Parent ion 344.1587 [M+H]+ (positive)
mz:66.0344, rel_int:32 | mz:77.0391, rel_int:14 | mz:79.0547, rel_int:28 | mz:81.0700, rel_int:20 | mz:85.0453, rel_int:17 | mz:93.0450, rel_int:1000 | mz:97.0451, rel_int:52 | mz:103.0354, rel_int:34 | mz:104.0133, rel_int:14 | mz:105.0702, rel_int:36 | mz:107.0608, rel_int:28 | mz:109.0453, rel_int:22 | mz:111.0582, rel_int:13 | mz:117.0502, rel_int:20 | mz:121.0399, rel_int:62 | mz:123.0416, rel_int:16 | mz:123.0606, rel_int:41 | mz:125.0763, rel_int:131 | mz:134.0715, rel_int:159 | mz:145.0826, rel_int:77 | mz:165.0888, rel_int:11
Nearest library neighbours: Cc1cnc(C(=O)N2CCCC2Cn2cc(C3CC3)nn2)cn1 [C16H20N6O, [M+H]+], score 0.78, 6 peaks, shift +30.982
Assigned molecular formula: C16H20F3N3O2
For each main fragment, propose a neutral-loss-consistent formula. 145.0826 C8H11F2+, 134.0715 C7H8N3+, 125.0763 C8H10F+, 121.0399 C6H5N2O+, 93.0450 C5H5N2+
Structural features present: amide; pyridine; trifluoromethyl
Identify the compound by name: N-methyl-6-{2-[4-(trifluoromethyl)cyclohexyl]acetamido}pyridine-2-carboxamide
Elucidated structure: CNC(=O)c1cccc(NC(=O)CC2CCC(C(F)(F)F)CC2)n1
MS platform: Bruker timsTOF Pro 2
Energy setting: 60 eV
Collision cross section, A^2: 183.2
